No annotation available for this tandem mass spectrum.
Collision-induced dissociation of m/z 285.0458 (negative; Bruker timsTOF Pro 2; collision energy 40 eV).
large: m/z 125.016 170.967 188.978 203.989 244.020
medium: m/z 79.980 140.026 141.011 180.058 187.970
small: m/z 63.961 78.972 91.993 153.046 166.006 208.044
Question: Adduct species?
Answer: [M-H]-
Question: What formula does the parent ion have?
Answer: C12H14ClN2O2S-
Question: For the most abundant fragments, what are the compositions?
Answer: 244.020 C10H11ClNO2S-, 203.989 C7H7ClNO2S-, 188.978 C7H6ClO2S-, 187.970 C7H5ClO2S-, 170.967 C7H4ClOS-, 125.016 C7H6Cl-, 79.980 H2NO2S-, 63.961 O2S-
Question: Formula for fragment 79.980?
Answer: H2NO2S-
Question: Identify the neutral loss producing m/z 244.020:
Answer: C2H3N
Question: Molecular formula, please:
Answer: C12H15ClN2O2S
Question: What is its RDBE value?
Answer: 6
Question: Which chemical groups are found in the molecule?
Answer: nitrile, sulfonamide, benzene ring, aryl chloride
Question: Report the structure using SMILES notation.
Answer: CCC(CC#N)NS(=O)(=O)c1ccc(Cl)cc1C
